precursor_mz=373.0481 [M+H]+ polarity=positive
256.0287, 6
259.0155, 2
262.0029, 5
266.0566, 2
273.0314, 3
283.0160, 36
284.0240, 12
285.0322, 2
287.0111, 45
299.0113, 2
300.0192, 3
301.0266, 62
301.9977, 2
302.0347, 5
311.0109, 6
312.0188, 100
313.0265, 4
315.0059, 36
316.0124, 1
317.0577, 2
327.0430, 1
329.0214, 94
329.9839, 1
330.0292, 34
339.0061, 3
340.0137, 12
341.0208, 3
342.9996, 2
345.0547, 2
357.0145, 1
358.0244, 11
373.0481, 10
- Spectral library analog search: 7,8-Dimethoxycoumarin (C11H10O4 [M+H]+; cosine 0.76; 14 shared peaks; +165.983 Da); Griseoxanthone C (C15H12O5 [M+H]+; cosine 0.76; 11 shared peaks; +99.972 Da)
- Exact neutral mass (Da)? 372.0401
- Which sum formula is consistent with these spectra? C19H13ClO6
- Any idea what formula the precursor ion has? C19H14ClO6+
- Natural-product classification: Polyketides / Xanthones / Methyl xanthones
- Which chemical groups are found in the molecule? methoxy, benzene ring, aryl chloride
- Chemical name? Austocystin A
- Propose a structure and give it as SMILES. COc1c(Cl)ccc2oc3cc4c(c(OC)c3c(=O)c12)C1C=COC1O4
- MS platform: Orbitrap ID-X
- Energy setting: NCE 45
